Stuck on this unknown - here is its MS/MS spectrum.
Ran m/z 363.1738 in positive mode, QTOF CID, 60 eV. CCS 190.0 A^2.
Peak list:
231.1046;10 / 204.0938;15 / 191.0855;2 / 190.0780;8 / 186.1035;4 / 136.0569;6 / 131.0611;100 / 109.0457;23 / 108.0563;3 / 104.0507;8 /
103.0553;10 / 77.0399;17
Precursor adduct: [M+H]+. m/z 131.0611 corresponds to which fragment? C8H7N2+. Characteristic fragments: 109.0457 = fluorobenzyl; 77.0399 = phenyl. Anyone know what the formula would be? C20H19FN6. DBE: 14. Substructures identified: tertiary amine; benzene ring; pyrazole; aryl fluoride. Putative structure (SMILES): Fc1ccccc1Cc1nnc2n1CCN(Cc1ccc3cn[nH]c3c1)C2. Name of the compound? 6-({3-[(2-fluorophenyl)methyl]-5H,6H,7H,8H-[1,2,4]triazolo[4,3-a]pyrazin-7-yl}methyl)-1H-indazole.
